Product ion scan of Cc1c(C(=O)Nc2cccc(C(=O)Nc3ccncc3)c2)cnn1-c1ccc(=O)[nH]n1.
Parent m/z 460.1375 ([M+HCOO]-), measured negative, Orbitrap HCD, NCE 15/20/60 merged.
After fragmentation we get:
m/z (Th)|intensity
64.0188|9
105.0455|6
110.0357|49
133.0516|10
134.0356|7
148.0513|6
173.0352|16
175.0621|26
201.0412|11
212.0825|7
238.0619|10
414.1318|100
